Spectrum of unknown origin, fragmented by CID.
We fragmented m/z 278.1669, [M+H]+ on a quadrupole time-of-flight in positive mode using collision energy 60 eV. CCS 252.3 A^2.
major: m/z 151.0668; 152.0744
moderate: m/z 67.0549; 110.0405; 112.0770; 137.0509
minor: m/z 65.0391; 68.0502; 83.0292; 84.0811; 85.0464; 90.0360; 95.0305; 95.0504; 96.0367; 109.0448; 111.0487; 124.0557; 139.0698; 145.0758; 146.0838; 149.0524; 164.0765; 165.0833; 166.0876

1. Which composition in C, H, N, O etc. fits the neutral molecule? C15H20FN3O
2. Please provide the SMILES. CN1CCN(C(=O)C2CCC(N)C2)c2ccc(F)cc21
